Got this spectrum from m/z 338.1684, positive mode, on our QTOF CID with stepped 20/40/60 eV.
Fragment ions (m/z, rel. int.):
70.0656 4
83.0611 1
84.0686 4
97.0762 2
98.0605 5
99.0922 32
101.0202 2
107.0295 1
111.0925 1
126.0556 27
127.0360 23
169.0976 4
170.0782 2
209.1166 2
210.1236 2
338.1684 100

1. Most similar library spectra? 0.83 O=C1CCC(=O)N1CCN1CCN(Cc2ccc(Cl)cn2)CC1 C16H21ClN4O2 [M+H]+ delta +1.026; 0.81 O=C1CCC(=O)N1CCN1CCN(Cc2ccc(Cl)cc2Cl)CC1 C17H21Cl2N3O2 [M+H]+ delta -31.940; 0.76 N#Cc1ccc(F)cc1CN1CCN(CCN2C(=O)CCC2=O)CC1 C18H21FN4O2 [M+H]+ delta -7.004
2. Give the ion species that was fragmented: [M+H]+
3. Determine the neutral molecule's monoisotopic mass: 337.1602
4. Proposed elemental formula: C17H21F2N3O2
5. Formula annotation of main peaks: 127.0360 C7H5F2+; 126.0556 C6H8NO2+; 99.0922 C5H11N2+; 98.0605 C5H8NO+; 70.0656 C4H8N+
6. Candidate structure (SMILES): O=C1CCC(=O)N1CCN1CCN(Cc2cccc(F)c2F)CC1
7. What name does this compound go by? 1-(2-{4-[(2,3-difluorophenyl)methyl]piperazin-1-yl}ethyl)pyrrolidine-2,5-dione
